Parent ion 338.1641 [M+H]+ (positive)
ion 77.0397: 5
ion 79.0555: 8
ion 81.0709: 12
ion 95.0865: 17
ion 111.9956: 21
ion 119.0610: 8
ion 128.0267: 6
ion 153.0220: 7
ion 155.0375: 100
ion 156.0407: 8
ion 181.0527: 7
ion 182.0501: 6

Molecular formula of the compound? C17H24ClN3O2
Major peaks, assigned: 155.0375 C7H8ClN2+; 111.9956 C5H3ClN+; 95.0865 C7H11+
What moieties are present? amide; alcohol; pyridine; piperazine; aryl chloride
Inferred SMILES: C1CCCC(CC(=O)N2CCN(c3ccc(Cl)cn3)CC2)C1O
Instrument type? Bruker timsTOF Pro 2
Which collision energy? 60 eV
CCS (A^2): 184.1
